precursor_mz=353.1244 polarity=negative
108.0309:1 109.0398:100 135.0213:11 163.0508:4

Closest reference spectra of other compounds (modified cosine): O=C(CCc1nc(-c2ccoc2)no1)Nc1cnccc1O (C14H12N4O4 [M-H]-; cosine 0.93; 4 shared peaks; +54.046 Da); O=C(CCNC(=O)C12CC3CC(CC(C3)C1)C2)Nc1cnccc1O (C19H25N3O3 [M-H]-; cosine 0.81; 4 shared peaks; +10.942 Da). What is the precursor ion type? [M-H]-. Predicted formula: C18H18N4O4. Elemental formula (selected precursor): C18H17N4O4-. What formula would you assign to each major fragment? 163.0508 C8H7N2O2-; 135.0213 C6H3N2O2-; 109.0398 C5H5N2O-. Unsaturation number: 12. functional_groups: amide; methoxy; benzene ring; pyridine. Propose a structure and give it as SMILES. COc1ccc(-c2noc(CCCC(=O)Nc3ccncc3O)n2)cc1. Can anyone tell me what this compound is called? N-(3-hydroxypyridin-4-yl)-4-[3-(4-methoxyphenyl)-1,2,4-oxadiazol-5-yl]butanamide. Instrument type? Bruker timsTOF Pro 2. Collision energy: 40 eV. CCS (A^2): 201.5.
